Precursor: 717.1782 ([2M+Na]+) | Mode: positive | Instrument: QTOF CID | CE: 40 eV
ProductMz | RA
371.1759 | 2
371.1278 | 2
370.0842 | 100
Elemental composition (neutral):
C16H17N3O4S
